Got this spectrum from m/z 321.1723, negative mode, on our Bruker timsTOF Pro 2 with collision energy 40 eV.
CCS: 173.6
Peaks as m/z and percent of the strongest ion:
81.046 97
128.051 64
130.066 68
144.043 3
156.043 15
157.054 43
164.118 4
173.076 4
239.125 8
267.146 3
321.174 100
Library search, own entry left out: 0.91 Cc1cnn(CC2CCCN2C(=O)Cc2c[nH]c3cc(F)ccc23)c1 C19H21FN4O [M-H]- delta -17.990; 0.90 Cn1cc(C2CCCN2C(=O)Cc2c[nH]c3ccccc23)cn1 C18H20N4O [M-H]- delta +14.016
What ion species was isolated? [M-H]-
Neutral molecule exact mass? 322.1794
Elemental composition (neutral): C19H22N4O
What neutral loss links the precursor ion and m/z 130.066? C10H13N3O
What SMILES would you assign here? Cc1cnn(CC2CCCN2C(=O)Cc2c[nH]c3ccccc23)c1
